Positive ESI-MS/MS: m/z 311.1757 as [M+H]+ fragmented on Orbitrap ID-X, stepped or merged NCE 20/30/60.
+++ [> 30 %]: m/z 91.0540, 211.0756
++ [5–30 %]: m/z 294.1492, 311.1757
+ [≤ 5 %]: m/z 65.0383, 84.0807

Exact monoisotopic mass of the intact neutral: 310.1681. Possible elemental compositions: C11H24ClFN6O (0.0 ppm), C19H22N2O2 (+1.0 ppm), C14H25F3N2S (-2.0 ppm), C14H23ClN6 (+3.7 ppm), C18H27ClO2 (-4.9 ppm); 14 CHNOPSFCl formulas within 5 ppm. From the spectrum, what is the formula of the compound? C19H22N2O2. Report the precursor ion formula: C19H23N2O2+. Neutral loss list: H3N (ammonia) to 294.1492. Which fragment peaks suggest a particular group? 91.0540 = benzyl/tropylium. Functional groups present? amide; primary amine; benzene ring. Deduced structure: NC1(CNC(=O)c2ccc(OCc3ccccc3)cc2)CCC1.
